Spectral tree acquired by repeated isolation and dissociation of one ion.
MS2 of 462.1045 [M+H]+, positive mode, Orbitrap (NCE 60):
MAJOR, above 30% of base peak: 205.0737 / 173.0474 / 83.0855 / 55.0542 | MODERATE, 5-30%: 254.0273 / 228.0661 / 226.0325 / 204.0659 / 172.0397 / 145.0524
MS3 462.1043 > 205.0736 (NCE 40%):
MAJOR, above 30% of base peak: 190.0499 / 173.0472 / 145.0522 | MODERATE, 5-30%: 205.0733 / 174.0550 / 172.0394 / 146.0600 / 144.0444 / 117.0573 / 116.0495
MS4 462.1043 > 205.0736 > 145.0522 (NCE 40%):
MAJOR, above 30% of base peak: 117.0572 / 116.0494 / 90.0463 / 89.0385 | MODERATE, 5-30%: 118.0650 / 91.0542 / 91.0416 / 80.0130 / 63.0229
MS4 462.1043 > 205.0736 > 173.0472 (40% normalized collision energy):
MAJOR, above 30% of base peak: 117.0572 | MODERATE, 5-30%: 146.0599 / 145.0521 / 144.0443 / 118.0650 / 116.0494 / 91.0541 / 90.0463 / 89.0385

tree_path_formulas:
C22H24NO6S2+ -(C11H13O3S2)-> C11H11NO3+ -(C2H4O2)-> C9H7NO+
C22H24NO6S2+ -(C11H13O3S2)-> C11H11NO3+ -(CH4O)-> C10H7NO2+
Question: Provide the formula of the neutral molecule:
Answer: C22H23NO6S2
Question: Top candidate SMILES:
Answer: COC(=O)c1c(C)oc2ccc(N(C(=O)C3CCCCC3)S(=O)(=O)c3cccs3)cc12
